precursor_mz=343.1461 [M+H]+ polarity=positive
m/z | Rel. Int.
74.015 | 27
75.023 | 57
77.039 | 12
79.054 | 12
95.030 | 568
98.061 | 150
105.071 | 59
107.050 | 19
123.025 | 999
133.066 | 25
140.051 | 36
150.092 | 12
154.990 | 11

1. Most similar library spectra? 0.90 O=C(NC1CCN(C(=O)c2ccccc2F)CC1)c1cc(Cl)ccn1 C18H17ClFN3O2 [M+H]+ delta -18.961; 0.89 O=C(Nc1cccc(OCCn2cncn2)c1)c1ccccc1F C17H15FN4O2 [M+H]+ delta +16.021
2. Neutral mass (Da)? 342.1380
3. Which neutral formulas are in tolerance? C11H21ClF2N6O2 (+1.7 ppm), C19H19FN2O3 (+2.5 ppm), C13H21F3N2O5 (-4.2 ppm), C13H20FN6O2P (+5.5 ppm), C27H18 (-5.9 ppm); 65 CHNOPSFCl formulas within 10 ppm
4. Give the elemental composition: C19H19FN2O3
5. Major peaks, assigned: 140.051 C7H7FNO+; 123.025 C7H4FO+; 98.061 C5H8NO+; 95.030 C6H4F+; 75.023 C6H3+
6. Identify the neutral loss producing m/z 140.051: C12H13NO2
7. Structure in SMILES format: c1cccc2c1CN(C(=O)CCNC(=O)c1cccc(F)c1)CCO2
8. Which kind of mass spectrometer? Bruker timsTOF Pro 2
9. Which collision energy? 60 eV
10. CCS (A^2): 182.2
